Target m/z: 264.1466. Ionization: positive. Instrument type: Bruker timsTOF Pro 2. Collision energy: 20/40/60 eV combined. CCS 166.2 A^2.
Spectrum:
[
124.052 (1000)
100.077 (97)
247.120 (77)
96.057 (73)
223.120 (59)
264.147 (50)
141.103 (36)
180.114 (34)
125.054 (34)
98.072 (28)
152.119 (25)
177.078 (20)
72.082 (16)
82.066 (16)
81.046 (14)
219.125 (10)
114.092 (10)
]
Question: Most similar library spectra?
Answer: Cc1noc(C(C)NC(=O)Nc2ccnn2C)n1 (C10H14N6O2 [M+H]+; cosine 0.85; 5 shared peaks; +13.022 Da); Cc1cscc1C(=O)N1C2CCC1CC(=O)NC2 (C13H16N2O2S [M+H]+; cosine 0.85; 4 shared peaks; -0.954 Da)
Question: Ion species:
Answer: [M+H]+
Question: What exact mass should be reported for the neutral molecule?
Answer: 263.1382
Question: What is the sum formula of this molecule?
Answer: C12H17N5O2
Question: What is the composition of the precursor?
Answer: C12H18N5O2+
Question: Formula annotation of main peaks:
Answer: 247.120 C12H15N4O2+; 141.103 C7H13N2O+; 124.052 C5H6N3O+; 96.057 C4H6N3+
Question: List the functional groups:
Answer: urea; pyrazole
Question: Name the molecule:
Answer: 1-(3-methyl-1H-pyrazol-5-yl)-3-[3-methyl-5-(propan-2-yl)-1,2-oxazol-4-yl]urea
Question: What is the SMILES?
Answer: Cc1cc(NC(=O)Nc2c(C)noc2C(C)C)[nH]n1
